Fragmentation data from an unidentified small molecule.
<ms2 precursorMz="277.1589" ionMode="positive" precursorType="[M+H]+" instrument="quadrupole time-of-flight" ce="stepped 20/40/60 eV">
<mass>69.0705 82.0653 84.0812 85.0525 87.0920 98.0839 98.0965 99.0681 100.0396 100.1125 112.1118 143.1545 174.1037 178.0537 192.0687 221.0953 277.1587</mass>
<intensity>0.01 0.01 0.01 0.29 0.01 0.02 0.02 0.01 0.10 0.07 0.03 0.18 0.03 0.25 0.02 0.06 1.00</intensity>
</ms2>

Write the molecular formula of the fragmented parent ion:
C12H25N2O3S+
Note: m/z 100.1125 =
C6H14N+
Seeing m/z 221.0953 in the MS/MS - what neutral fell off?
C4H8
Which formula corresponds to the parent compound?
C12H24N2O3S
Index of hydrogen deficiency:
2
Does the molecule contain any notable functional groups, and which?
amide, tertiary amine, piperazine
Inferred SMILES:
CCS(=O)(=O)CC(=O)N1CCN(C)CC1C(C)C
